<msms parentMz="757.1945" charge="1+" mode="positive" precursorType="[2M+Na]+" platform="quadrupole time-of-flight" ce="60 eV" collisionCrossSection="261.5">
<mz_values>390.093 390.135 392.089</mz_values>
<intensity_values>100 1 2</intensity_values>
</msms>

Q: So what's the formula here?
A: C16H21N3O3S2
Q: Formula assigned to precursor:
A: C32H42N6NaO6S4+
